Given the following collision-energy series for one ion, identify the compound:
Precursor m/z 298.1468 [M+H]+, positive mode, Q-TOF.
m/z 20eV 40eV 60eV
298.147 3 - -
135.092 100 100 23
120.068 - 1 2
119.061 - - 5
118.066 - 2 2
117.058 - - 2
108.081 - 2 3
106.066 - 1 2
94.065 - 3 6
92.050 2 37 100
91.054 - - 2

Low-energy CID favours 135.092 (C8H11N2+), whereas high-energy CID favours 92.050 (C6H6N+).
{"fragments": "135.092 C8H11N2+; 92.050 C6H6N+", "formula": "C16H16FN5", "smiles": "CN(C)c1ncccc1CNc1ncnc2c(F)cccc12"}
